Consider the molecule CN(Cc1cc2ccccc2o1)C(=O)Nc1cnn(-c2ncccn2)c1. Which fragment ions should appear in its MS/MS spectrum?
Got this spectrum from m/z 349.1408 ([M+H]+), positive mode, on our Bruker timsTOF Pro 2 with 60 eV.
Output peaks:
strong (over 30%): m/z 79.030 [C4H3N2+] 106.040 131.049 [C9H7O+]
medium (5 to 30%): m/z 77.039 [C6H5+] 103.055 [C8H7+] 105.045 117.045 118.053 133.052 [C6H5N4+] 161.046 188.057 [C8H6N5O+]
weak (up to 5%): m/z 160.059
